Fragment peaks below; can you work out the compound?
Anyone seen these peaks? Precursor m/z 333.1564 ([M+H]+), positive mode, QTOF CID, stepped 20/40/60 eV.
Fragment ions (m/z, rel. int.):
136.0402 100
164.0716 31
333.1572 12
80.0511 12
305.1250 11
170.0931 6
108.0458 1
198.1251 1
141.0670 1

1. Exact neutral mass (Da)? 332.1485
2. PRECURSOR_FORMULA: C16H21N4O4+
3. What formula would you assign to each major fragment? 305.1250 C14H17N4O4+; 170.0931 C7H12N3O2+; 164.0716 C9H10NO2+; 136.0402 C7H6NO2+; 80.0511 C5H6N+
4. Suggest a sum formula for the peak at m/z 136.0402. C7H6NO2+
5. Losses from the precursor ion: C2H4 (ethylene) to 305.1250
6. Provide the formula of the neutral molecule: C16H20N4O4
7. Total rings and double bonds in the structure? 9
8. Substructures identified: amide; imide; urea; pyridine; piperidine
9. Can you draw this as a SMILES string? CCOc1nccc(C)c1C(=O)N1CCCC2(C1)NC(=O)NC2=O
